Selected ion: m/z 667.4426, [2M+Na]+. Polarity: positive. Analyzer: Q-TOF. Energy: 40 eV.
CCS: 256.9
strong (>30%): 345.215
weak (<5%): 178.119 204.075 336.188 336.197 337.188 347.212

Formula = C18H30N2O3
Fragments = 345.215 C18H30N2NaO3+
